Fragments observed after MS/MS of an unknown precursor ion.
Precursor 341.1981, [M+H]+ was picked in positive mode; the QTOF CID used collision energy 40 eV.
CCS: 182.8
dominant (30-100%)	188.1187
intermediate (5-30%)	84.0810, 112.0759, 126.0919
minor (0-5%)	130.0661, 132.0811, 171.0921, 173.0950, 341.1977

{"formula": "C19H24N4O2", "smiles": "O=C(C)N1CCC(C(=O)Nc2cc(-c3ccccc3C)nn2C)CC1"}
